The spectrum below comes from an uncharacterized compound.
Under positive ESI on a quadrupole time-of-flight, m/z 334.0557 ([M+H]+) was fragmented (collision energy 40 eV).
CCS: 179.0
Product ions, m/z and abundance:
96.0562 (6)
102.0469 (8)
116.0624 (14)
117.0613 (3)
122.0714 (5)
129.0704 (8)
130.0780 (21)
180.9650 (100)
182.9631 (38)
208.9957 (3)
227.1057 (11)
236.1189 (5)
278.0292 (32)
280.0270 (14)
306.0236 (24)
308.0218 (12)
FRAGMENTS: 306.0236 C13H13BrN3O+, 278.0292 C12H13BrN3+, 180.9650 C8H6Br+
NEUTRAL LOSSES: C2H4 (ethylene) to 306.0236
FORMULA: C15H16BrN3O
GROUPS: amide, benzene ring, pyrazole, aryl bromide
SMILES: Cn1cc(NC(=O)C2(c3ccc(Br)cc3)CCC2)cn1
